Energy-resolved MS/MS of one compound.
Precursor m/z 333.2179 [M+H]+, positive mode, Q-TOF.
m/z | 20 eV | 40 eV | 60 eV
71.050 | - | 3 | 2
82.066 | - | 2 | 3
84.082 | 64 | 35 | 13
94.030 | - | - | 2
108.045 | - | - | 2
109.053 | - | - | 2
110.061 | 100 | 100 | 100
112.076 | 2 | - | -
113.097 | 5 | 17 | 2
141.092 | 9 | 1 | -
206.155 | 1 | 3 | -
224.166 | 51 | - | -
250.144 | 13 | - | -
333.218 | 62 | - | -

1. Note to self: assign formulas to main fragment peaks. 224.166 C13H22NO2+; 113.097 C7H13O+; 110.061 C6H8NO+; 84.082 C5H10N+
2. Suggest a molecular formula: C19H28N2O3
3. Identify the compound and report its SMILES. CCC1OCCCC1C(=O)N1CCC(Oc2ccncc2C)CC1
